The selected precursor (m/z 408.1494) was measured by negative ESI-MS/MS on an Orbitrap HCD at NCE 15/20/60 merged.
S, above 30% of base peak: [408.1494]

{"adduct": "[M+Cl]-", "candidate_formulas": "C20H24FN3O3 (-0.5 ppm), C12H26ClF2N7O2 (-1.2 ppm), C15H25ClFN7O (+1.8 ppm); 36 CHNOPSFCl formulas within 5 ppm", "formula": "C20H24FN3O3", "rdbe": "10"}
